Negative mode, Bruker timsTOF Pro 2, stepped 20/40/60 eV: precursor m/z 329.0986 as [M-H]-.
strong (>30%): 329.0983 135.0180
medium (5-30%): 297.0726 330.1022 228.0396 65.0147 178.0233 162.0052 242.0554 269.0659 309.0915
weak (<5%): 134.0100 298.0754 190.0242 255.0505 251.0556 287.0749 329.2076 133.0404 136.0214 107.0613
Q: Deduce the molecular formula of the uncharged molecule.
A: C12H13F3N6O2
Q: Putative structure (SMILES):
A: COC1CN(C(=O)c2cc(C(F)(F)F)n[nH]2)CC1c1c[nH]nn1
Q: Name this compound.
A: 4-[(3S,4S)-4-methoxy-1-[3-(trifluoromethyl)-1H-pyrazole-5-carbonyl]pyrrolidin-3-yl]-1H-1,2,3-triazole
